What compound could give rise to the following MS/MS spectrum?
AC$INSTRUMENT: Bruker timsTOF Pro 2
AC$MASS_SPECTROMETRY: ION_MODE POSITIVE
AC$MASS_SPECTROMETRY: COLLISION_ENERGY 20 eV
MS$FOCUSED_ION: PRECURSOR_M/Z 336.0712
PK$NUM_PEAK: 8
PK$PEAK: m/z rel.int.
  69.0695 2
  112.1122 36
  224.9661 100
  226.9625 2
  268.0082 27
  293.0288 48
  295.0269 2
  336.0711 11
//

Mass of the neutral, [M+H]+ basis: 336.0712 - 1.0073 = 335.0639 Da
Allowing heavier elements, C15H18BrN3O fits at +1.8 ppm (RDBE 8).
Sub-formulas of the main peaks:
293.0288 C13H14BrN2O+, loss of C2H5N
268.0082 C10H11BrN3O+, loss of C5H8
224.9661 C8H6BrN2O+, loss of C7H13N
112.1122 C7H14N+, loss of C8H5BrN2O
Fragment-to-structure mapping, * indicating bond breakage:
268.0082 *N(C)Cc1nnc(-c2ccccc2Br)o1
224.9661 *c1nnc(-c2ccccc2Br)o1
112.1122 *CN(C)C(C)C1CC1
What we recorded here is {[5-(2-bromophenyl)-1,3,4-oxadiazol-2-yl]methyl}(1-cyclopropylethyl)methylamine, with formula C15H18BrN3O and SMILES CC(C1CC1)N(C)Cc1nnc(-c2ccccc2Br)o1.
